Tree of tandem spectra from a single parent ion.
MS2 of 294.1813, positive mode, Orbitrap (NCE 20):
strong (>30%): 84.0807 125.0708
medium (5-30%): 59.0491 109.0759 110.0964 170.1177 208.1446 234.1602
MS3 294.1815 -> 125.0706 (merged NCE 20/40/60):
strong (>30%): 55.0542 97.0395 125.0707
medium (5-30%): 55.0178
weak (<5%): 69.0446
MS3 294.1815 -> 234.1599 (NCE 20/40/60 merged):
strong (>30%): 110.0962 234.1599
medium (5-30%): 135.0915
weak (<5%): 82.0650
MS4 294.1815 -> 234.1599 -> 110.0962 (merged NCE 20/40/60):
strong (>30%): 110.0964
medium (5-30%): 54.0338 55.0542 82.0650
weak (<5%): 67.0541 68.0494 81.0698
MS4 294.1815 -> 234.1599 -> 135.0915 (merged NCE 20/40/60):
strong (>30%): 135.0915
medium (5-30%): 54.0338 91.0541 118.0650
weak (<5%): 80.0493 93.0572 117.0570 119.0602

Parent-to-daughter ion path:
C15H24N3O3+ -(C9H15NO2)-> C6H9N2O+
C15H24N3O3+ -(C2H4O2)-> C13H20N3O+ -(C6H8N2O)-> C7H12N+
C15H24N3O3+ -(C2H4O2)-> C13H20N3O+ -(C5H9NO)-> C8H11N2+
Q: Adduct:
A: [M+H]+
Q: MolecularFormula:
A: C15H23N3O3
Q: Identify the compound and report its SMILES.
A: COC(C)C(=O)N1CCCCC1c1nnc(C2CCC2)o1
